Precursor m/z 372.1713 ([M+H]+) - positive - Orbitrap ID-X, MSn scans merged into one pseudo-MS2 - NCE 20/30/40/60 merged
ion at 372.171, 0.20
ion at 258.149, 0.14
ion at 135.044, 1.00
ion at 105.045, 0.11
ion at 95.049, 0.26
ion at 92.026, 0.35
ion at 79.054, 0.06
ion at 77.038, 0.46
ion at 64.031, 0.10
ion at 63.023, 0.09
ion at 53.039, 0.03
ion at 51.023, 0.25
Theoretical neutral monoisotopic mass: 371.1645. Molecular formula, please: C20H22FN3O3. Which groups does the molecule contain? amide, methoxy, benzene ring, pyrrolidine, pyrimidine, aryl fluoride. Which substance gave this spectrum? 5-fluoro-2-{[2-(2-methoxybenzoyl)-octahydrocyclopenta[c]pyrrol-3a-yl]methoxy}pyrimidine. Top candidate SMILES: C12(COc3ncc(F)cn3)CCCC1CN(C(=O)c1ccccc1OC)C2.
